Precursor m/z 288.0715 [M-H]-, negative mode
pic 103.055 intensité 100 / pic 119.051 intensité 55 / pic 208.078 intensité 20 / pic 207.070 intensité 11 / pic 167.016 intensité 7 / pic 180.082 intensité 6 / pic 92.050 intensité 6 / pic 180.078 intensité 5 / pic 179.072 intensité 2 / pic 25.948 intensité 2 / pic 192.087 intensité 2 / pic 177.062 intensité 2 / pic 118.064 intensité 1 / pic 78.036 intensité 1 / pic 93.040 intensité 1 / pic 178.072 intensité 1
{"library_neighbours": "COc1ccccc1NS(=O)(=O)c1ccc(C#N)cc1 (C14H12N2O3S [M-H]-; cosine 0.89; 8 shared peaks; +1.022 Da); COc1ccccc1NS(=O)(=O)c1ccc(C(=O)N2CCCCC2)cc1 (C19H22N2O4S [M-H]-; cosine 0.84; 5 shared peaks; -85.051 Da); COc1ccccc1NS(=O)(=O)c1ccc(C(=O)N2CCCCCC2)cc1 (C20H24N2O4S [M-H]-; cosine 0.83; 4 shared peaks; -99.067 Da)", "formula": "C15H15NO3S", "fragments": "167.016 C8H7O2S-, 103.055 C8H7-, 92.050 C6H6N-", "groups": "methoxy; aniline nitrogen; sulfonamide; benzene ring", "smiles": "C=Cc1ccc(S(=O)(=O)Nc2ccccc2OC)cc1", "instrument": "Bruker timsTOF Pro 2", "collision_energy": "60 eV", "ccs": "165.5"}
